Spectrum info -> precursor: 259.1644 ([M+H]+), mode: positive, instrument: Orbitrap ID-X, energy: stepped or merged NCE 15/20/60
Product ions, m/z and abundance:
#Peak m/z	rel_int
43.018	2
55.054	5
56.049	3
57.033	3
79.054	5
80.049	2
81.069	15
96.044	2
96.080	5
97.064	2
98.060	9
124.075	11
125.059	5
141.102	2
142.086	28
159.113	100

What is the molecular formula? C12H22N2O4. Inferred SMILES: C(C)(C)(C)OC(=O)NC(CO)CC1CCNC1=O. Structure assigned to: tert-butyl ((2S)-1-hydroxy-3-(2-oxopyrrolidin-3-yl)propan-2-yl)carbamate.
